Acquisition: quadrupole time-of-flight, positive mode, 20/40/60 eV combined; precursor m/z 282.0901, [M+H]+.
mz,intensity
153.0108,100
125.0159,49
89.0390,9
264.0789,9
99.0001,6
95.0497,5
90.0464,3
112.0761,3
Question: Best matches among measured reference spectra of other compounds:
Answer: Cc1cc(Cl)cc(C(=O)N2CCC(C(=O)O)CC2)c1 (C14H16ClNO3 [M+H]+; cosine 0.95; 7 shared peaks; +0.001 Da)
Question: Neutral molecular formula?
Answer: C14H16ClNO3
Question: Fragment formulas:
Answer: 264.0789 C14H15ClNO2+, 153.0108 C8H6ClO+, 125.0159 C7H6Cl+, 95.0497 C6H7O+, 89.0390 C7H5+
Question: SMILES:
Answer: Cc1cc(Cl)ccc1C(=O)NC1CCCC1C(=O)O
